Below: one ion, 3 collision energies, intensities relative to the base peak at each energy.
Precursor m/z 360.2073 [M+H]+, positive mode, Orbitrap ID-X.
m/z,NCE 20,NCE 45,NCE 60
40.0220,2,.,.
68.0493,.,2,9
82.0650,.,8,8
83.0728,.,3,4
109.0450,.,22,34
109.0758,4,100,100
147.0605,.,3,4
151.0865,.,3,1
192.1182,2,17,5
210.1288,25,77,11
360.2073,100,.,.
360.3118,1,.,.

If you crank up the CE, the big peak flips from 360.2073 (C20H27FN3O2+) to 109.0758 (C6H9N2+).
Fragments: 210.1288 C12H17FNO+, 192.1182 C12H15FN+, 109.0758 C6H9N2+, 109.0450 C7H6F+
Formula: C20H26FN3O2
Smiles: Cc1n[nH]c(C)c1CCC(=O)N1CCC(CO)(Cc2ccc(F)cc2)C1
